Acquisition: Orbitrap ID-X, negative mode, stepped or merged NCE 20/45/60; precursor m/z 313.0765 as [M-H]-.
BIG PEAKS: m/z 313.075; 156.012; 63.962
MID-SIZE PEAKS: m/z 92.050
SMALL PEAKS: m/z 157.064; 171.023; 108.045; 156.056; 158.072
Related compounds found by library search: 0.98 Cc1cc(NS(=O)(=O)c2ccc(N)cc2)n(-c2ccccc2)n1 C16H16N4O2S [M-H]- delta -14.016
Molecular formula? C15H14N4O2S
Note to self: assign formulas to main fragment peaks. 157.064 C9H7N3-; 156.012 C6H6NO2S-; 92.050 C6H6N-; 63.962 O2S-
Canonical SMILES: Nc1ccc(S(=O)(=O)Nc2ccnn2-c2ccccc2)cc1
What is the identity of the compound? sulfaphenazole
